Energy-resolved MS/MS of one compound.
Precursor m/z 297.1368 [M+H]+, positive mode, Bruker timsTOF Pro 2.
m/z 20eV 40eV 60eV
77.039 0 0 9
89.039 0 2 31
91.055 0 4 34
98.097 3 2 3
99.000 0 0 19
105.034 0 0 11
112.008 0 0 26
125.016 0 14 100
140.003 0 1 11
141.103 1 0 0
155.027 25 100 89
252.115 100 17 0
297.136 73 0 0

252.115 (C14H19ClNO+) dominates at low energy and 125.016 (C7H6Cl+) at high energy.
1. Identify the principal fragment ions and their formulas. 252.115 C14H19ClNO+; 155.027 C8H8ClO+; 140.003 C7H5ClO+; 125.016 C7H6Cl+; 112.008 C6H5Cl+; 105.034 C7H5O+; 99.000 C5H4Cl+; 91.055 C7H7+
2. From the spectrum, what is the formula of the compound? C15H21ClN2O2
3. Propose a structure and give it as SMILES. COc1ccc(Cl)c(CN2CCCCC2(C)C(N)=O)c1
